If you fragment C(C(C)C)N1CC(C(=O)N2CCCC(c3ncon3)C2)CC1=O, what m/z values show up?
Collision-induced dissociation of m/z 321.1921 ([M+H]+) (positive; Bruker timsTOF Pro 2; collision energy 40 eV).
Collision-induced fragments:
large: m/z 86.0972 [C5H12N+], 236.1035 [C11H14N3O3+], 208.1089 [C10H14N3O2+], 154.0984 [C7H12N3O+]
medium: m/z 126.1031 [C6H12N3+], 84.0453 [C4H6NO+], 180.0776 [C8H10N3O2+], 180.1134 [C9H14N3O+]
small: m/z 152.0829 [C7H10N3O+], 109.0765 [C6H9N2+], 140.1081 [C8H14NO+]
